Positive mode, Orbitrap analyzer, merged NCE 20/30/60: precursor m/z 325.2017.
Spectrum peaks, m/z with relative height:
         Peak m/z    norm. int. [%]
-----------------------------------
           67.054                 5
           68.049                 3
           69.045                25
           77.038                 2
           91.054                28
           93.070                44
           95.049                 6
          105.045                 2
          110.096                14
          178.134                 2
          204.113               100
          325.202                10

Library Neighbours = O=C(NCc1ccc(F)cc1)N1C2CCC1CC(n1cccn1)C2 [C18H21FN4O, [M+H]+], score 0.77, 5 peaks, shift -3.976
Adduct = [M+H]+
Formula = C19H24N4O
Fragments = 204.113 C11H14N3O+; 93.070 C7H9+; 91.054 C7H7+
Groups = urea; benzene ring; piperidine; pyrrolidine; pyrazole
Smiles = Cc1ccc(NC(=O)N2C3CCC2CC(n2cccn2)C3)cc1C
